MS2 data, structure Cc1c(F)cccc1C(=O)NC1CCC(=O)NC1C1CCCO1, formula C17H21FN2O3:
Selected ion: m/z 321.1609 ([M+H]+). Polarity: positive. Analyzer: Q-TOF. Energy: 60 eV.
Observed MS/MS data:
[83.0291:192]
[89.0388:22] (C7H5+)
[109.0451:999] (C7H6F+)
[137.0400:175] (C8H6FO+)
Collision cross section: 178.1
